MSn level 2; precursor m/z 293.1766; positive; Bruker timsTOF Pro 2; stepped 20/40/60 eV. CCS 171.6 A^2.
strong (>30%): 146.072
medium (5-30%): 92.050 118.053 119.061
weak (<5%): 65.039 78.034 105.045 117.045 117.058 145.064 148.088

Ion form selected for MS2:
[M+H]+
Precursor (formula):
C18H21N4+
Peak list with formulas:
148.088 C8H10N3+, 146.072 C8H8N3+, 92.050 C6H6N+
m/z 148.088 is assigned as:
C8H10N3+
m/z 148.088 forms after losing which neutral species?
C10H11N
Formula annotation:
C18H20N4
Connectivity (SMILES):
c1nc2[nH]nc(C)c2cc1CN1CCC(C)c2ccccc21
What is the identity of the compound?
4-methyl-1-({3-methyl-1H-pyrazolo[3,4-b]pyridin-5-yl}methyl)-1,2,3,4-tetrahydroquinoline
